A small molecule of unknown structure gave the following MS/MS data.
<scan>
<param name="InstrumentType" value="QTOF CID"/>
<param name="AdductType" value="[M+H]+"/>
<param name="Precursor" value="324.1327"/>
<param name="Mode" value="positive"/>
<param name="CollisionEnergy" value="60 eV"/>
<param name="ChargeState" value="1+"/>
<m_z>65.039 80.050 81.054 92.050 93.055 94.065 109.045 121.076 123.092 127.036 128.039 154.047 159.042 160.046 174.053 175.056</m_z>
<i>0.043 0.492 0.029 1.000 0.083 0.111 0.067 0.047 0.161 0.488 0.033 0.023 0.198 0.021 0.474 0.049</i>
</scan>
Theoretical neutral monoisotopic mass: 323.1245. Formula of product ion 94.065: C6H8N+. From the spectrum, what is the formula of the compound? C16H16F3N3O. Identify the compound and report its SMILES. CN(Cc1ccccn1)C(=O)C(N)c1cccc(C(F)(F)F)c1.
